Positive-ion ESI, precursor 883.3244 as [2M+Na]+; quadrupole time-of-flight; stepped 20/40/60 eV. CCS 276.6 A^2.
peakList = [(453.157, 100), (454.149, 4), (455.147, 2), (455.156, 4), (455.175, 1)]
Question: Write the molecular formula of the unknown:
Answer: C21H26N4O4S
Question: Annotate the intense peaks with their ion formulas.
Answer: 453.157 C21H26N4NaO4S+
